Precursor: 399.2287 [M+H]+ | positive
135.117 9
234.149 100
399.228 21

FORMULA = C23H30N2O4
NAME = methyl 3-{3-[(adamantan-1-yl)formamido]propanamido}-4-methylbenzoate
SMILES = COC(=O)c1ccc(C)c(NC(=O)CCNC(=O)C23CC4CC(CC(C4)C2)C3)c1
INSTRUMENT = Bruker timsTOF Pro 2
COLLISION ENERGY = 20 eV
CCS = 208.0
